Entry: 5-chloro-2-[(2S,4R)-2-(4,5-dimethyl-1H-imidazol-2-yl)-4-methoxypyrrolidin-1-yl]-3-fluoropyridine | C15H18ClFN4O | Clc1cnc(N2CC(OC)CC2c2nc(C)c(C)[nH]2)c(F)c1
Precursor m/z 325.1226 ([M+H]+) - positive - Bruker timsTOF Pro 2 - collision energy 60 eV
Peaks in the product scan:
dominant (> 30 %): 171.012 [C7H5ClFN2+]	147.092 [C9H11N2+]	136.043 [C7H5FN2+]	132.068 [C8H8N2+]	129.986 [C5H2ClFN+]
intermediate (5–30 %): 197.028 [C9H7ClFN2+]	162.059 [C9H7FN2+]	131.061 [C8H7N2+]	109.979 [C5HClN+]	97.077 [C5H9N2+]
